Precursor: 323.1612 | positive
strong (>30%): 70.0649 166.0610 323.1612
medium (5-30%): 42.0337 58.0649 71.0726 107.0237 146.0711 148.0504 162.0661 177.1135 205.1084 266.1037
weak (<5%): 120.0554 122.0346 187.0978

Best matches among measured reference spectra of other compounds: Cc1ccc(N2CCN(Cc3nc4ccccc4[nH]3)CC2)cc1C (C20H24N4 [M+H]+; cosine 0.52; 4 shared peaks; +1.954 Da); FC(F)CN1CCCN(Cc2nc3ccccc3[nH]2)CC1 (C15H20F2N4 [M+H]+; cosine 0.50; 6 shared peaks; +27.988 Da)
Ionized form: [M+H]+
Possible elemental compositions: C17H18N6O (-0.9 ppm), C14H27O6P (-1.9 ppm), C14H24F2N2O2S (+3.9 ppm); 18 CHNOPSFCl formulas within 5 ppm
Proposed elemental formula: C17H18N6O
Which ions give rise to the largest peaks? 266.1037 C14H12N5O+; 70.0649 C4H8N+; 42.0337 C2H4N+
Report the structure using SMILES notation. CN1CCN(c2ncncc2-c2nc(-c3ccccc3)no2)CC1
Which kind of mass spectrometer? Orbitrap ID-X
Energy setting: NCE 20/30/60 merged
